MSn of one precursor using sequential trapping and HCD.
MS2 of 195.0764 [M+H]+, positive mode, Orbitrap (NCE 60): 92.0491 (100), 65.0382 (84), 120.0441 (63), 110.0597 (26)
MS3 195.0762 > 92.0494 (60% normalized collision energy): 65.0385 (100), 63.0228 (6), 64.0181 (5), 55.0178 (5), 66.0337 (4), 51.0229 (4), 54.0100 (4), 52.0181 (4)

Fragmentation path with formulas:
C9H11N2O3+ -(C3H5NO3)-> C6H6N+
1. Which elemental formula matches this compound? C9H10N2O3
2. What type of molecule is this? Benzenoids > Benzene and substituted derivatives > Benzoic acids and derivatives
3. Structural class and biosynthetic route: Amino acids and Peptides / Small peptides / Aminoacids
4. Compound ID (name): 4-Aminohippuric acid
5. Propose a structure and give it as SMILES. Nc1ccc(C(=O)NCC(=O)O)cc1
6. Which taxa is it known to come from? Daphnia magna
